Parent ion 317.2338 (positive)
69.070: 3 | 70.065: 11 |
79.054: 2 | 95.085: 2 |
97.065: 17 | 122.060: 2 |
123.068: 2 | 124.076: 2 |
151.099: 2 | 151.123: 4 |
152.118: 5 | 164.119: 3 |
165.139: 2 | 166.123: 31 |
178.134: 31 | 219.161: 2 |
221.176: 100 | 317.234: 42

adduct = [M+H]+
formula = C18H28N4O
rdbe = 7
smiles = Cc1cc(N2CCN(C(=O)C3CC3(C)C)CC2)nc(C(C)C)n1
instrument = Orbitrap ID-X
collision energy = NCE 45
